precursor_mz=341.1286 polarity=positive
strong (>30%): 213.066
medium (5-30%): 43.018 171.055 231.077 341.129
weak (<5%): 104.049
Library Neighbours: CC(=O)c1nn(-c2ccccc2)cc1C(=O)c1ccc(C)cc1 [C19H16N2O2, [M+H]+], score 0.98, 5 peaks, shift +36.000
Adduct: [M+H]+
Formula: C22H16N2O2
Precursor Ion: C22H17N2O2+
Smiles: CC(=O)c1nn(-c2ccccc2)cc1C(=O)c1cccc2ccccc12
Instrument: Orbitrap ID-X
Collision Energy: merged NCE 20/30/60
